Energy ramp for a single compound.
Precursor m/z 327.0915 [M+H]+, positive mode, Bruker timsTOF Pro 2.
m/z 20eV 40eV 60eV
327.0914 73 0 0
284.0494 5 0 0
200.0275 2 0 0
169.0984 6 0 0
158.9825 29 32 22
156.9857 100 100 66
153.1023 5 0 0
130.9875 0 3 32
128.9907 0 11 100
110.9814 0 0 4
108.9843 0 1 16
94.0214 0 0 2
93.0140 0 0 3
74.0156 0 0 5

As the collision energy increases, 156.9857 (C7H3ClFO+) gives way to 128.9907 (C6H3ClF+) as the dominant ion.
{"formula": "C15H16ClFN2O3", "smiles": "O=C1OCCC1N1CCN(C(=O)c2ccc(F)cc2Cl)CC1"}
